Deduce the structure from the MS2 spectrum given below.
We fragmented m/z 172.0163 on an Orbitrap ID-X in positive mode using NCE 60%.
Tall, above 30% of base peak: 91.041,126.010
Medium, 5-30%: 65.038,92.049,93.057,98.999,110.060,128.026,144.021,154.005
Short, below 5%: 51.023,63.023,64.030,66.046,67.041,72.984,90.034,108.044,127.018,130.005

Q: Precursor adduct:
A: [M+H]+
Q: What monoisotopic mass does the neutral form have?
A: 171.0087
Q: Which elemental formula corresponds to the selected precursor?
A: C7H7ClNO2+
Q: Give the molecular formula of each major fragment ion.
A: 144.021 C6H7ClNO+; 126.010 C6H5ClN+; 93.057 C6H7N+; 92.049 C6H6N+; 91.041 C6H5N+
Q: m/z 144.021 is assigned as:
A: C6H7ClNO+
Q: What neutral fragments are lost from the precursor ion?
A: CO (carbon monoxide) to 144.021, CH2O2 (formic acid (or H2O + CO)) to 126.010
Q: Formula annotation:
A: C7H6ClNO2
Q: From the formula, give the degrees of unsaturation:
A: 5
Q: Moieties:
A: carboxylic acid; pyridine; aryl chloride
Q: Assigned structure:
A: Cc1c(Cl)cncc1C(=O)O
Q: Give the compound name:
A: 5-Chloro-4-methylnicotinic acid
